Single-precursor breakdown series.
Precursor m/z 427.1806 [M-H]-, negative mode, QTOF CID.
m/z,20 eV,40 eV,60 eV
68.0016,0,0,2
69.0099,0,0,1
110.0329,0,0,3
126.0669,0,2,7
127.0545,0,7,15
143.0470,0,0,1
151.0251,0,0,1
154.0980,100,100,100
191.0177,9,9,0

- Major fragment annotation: 154.0980 C7H12N3O-
- Provide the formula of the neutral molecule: C22H28N4O3S
- Annotation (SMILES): CCN(CC)Cc1nc(C2(NS(=O)(=O)c3cccc4ccccc34)CCCC2)no1
- Proper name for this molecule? N-(1-{5-[(diethylamino)methyl]-1,2,4-oxadiazol-3-yl}cyclopentyl)naphthalene-1-sulfonamide
